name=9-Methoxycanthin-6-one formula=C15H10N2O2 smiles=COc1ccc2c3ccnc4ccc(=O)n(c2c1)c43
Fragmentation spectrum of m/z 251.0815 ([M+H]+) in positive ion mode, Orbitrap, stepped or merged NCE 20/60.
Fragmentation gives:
**BIG PEAKS, >30%** 251.0817 [C15H11N2O2+] / 208.0634 [C13H8N2O+]
**MID-SIZE PEAKS, 5-30%** 236.0585 [C14H8N2O2+] / 180.0686
